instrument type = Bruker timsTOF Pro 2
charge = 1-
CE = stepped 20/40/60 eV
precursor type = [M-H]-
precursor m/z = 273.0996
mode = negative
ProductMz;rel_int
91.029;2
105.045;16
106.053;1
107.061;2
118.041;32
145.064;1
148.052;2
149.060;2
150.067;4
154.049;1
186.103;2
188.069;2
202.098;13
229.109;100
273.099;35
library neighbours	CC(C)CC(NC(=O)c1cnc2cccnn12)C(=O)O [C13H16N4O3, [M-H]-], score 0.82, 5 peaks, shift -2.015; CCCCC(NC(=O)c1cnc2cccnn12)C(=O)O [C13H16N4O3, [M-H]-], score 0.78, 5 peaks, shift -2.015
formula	C13H14N4O3
fragments	229.109 C12H13N4O-; 202.098 C11H12N3O-; 118.041 C6H4N3-
neutral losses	CO2 (carbon dioxide) to 229.109
smiles	O=C(O)C1CCCCN1C(=O)c1cnc2cccnn12
